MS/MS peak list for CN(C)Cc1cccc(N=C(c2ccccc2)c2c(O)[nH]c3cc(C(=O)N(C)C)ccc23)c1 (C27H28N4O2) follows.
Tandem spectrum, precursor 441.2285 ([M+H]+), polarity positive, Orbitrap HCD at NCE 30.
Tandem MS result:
strong (>30%): 396.1726 72.0442
medium (5-30%): 441.2312 351.1150 293.1296
